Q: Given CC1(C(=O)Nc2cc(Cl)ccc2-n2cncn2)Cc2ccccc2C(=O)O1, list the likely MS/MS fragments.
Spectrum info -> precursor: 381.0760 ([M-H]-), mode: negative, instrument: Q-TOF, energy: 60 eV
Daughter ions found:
(267.0698, 5) (254.0493, 3) (232.0292, 6)(C11H7ClN3O-) (218.0124, 2)(C10H5ClN3O-) (191.9971, 44) (178.0189, 8)(C8H5ClN3-) (176.0012, 9)(C8H3ClN3-) (166.0180, 100) (165.0091, 7) (156.0208, 10) (151.0063, 3) (130.0411, 16) (68.0263, 10)(C2H2N3-)
CCS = 183.7
